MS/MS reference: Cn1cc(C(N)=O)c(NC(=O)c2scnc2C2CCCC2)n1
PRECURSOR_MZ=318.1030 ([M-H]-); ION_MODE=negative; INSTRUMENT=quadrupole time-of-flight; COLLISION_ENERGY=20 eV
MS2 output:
(125.043 11), (152.054 15) "C8H10NS-", (165.042 100) "C6H5N4O2-", (318.104 77) "C14H16N5O2S-"
Ion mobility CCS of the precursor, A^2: 180.3
